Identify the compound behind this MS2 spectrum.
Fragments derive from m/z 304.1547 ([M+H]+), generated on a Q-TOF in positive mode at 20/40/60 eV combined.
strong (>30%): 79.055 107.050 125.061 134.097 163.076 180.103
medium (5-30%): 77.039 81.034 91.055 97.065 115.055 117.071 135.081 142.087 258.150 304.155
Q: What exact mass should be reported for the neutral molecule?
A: 303.1471
Q: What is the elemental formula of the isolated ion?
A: C17H22NO4+
Q: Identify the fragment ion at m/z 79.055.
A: C6H7+
Q: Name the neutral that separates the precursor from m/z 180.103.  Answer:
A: C7H8O2
Q: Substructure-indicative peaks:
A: 77.039 = phenyl
Q: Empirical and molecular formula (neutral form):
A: C17H21NO4
Q: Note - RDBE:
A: 8
Q: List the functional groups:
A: carboxylic acid, amide, benzene ring
Q: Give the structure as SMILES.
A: CCC(NC(=O)C1CC2CCC1O2)(C(=O)O)c1ccccc1
